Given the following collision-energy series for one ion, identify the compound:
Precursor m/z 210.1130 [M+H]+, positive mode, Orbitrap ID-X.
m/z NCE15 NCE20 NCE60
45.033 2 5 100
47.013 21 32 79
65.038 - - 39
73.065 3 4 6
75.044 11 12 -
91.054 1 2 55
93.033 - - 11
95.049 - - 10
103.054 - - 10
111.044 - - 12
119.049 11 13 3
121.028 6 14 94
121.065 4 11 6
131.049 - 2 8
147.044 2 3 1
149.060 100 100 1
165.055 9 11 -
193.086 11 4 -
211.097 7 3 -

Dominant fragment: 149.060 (C9H9O2+) at low energy, 45.033 (C2H5O+) at high energy.
Molecular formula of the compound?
C11H15NO3
In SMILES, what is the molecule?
CCOCCOc1ccccc1C(N)=O
Putative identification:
Etosalamide
